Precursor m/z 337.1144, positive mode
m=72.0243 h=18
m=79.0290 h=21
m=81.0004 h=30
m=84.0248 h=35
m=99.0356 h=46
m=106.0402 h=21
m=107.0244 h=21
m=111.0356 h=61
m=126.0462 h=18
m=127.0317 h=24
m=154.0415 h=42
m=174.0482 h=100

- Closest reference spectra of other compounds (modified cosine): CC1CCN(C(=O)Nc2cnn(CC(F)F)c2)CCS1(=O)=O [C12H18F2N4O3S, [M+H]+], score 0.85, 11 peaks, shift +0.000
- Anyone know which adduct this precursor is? [M+H]+
- What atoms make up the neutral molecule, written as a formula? C12H18F2N4O3S
- What's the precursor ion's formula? C12H19F2N4O3S+
- DBE: 5
- List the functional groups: sulfone; urea; pyrazole
- Which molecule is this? N-[1-(2,2-difluoroethyl)-1H-pyrazol-4-yl]-6-methyl-1,1-dioxo-1lambda6,4-thiazepane-4-carboxamide
- What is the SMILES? CC1CN(C(=O)Nc2cnn(CC(F)F)c2)CCS(=O)(=O)C1
- Instrument: Bruker timsTOF Pro 2
- Collision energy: 60 eV
- Collision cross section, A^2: 176.8
